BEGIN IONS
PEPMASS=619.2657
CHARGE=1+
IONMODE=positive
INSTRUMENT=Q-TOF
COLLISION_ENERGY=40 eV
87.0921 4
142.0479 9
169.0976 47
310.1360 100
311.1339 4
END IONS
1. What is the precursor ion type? [2M+H]+
2. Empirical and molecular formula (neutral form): C15H17F2N3O2
3. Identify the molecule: 1-(2,4-difluorophenyl)-4-(piperazine-1-carbonyl)pyrrolidin-2-one
4. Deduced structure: O=C(C1CC(=O)N(c2ccc(F)cc2F)C1)N1CCNCC1
